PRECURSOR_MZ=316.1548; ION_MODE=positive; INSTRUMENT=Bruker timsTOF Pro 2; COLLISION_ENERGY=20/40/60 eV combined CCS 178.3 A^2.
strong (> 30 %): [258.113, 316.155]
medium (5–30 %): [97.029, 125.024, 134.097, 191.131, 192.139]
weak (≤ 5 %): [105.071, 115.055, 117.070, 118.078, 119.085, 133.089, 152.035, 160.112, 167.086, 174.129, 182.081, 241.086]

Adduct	[M+H]+
Formula	C18H21NO4
Smiles	Cc1ccccc1C1CN(Cc2cc(=O)c(O)co2)C(C)CO1
